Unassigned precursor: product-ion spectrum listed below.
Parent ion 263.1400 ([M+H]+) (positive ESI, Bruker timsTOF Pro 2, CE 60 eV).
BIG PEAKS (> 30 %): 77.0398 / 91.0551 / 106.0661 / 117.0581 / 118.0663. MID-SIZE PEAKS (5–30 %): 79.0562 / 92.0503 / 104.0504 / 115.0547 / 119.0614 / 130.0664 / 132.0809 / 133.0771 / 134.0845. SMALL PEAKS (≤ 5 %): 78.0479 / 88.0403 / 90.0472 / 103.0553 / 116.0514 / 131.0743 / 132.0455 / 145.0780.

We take [M+H]+, so the intact neutral weighs 263.1400 - 1.0073 = 262.1327 Da.
Mass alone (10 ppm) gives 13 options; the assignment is C14H18N2O3, error +3.7 ppm, RDBE 7.
Interpretation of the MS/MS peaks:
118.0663 C8H8N+, loss of C6H11NO3
117.0581 C8H7N+, loss of C6H12NO3
106.0661 C7H8N+, loss of C7H11NO3
91.0551 C7H7+, loss of C7H12N2O3
77.0398 C6H5+, loss of C8H14N2O3; phenyl
Fragmentation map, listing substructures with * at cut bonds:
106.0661 *CN(*)c1ccccc1
77.0398 *c1ccccc1
Output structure CCOC(=O)CNC1CC(=O)N(c2ccccc2)C1, formula C14H18N2O3.
